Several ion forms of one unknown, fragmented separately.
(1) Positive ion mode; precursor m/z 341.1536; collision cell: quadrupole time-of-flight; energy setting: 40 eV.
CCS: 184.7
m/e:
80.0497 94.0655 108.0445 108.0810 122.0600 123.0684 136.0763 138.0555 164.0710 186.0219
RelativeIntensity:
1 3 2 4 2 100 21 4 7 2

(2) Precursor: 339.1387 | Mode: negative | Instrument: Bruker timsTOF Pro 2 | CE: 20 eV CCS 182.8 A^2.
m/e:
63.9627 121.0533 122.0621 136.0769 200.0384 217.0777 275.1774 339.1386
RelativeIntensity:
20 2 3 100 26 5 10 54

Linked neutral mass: 340.1463 from 341.1536 as [M+H]+; 340.1460 from 339.1387 as [M-H]-
formula	C16H24N2O4S
fragments	from the [M+H]+ precursor, 123.0684 C7H9NO+; 108.0810 C7H10N+; 94.0655 C6H8N+
smiles	Cn1ccc(CS(=O)(=O)CC(=O)NCC2CCCCC2)cc1=O
